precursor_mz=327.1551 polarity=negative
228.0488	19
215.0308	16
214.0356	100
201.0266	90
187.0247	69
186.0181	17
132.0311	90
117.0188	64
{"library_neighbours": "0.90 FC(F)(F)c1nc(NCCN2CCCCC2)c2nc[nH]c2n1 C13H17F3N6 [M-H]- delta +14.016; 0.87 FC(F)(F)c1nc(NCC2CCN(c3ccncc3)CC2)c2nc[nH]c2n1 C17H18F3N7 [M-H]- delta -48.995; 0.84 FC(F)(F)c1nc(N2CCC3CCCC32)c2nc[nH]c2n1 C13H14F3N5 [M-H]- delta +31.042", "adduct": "[M-H]-", "neutral_mass": "328.1623", "formula": "C14H19F3N6", "smiles": "FC(F)(F)c1nc(NCCN2CCCCCC2)c2nc[nH]c2n1", "name": "N-[2-(azepan-1-yl)ethyl]-2-(trifluoromethyl)-9H-purin-6-amine", "instrument": "Bruker timsTOF Pro 2", "collision_energy": "60 eV", "ccs": "181.5"}
